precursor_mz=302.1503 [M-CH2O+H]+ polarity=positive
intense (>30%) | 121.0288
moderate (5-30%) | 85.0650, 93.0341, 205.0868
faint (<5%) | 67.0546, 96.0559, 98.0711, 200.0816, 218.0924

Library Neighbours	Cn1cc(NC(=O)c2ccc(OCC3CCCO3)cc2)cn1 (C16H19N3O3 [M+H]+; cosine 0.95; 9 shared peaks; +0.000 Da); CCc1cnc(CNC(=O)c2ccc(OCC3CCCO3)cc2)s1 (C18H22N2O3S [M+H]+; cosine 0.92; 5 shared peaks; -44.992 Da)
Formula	C17H21N3O4
Smiles	Cc1noc(CC2(O)CCCN(C(=O)c3ccoc3C3CC3)C2)n1
Name	1-(2-cyclopropylfuran-3-carbonyl)-3-[(3-methyl-1,2,4-oxadiazol-5-yl)methyl]piperidin-3-ol
Instrument	Bruker timsTOF Pro 2
Collision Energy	40 eV
Ccs	186.1
